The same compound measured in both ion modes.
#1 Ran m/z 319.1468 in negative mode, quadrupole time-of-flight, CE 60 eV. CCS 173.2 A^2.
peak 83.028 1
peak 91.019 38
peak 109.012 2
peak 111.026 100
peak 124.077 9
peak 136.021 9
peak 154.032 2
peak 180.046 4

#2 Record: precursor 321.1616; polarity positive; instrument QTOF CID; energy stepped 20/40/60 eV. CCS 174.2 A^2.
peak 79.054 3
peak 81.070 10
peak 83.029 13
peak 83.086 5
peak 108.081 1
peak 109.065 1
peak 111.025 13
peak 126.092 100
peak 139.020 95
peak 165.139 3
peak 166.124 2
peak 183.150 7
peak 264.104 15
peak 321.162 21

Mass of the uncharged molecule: 320.1541 from 319.1468 as [M-H]-; 320.1543 from 321.1616 as [M+H]+.
- Identify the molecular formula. C17H21FN2O3
- Assign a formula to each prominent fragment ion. from the [M+H]+ precursor, 264.104 C14H15FNO3+, 139.020 C7H4FO2+, 126.092 C7H12NO+, 111.025 C6H4FO+, 83.029 C5H4F+
- Candidate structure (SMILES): O=C(NC1CCCC(C(=O)NC2CC2)C1)c1cc(F)ccc1O
